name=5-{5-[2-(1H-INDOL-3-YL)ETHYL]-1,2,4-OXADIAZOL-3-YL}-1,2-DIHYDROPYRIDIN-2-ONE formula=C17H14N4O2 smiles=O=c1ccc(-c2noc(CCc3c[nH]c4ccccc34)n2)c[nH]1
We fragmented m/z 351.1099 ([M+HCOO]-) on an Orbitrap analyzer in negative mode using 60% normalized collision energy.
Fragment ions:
strong (>30%): 134.0352 [C6H4N3O-]
medium (5-30%): 119.0244 133.0274 [C6H3N3O-] 142.0654 [C10H8N-]
weak (<5%): 44.9977
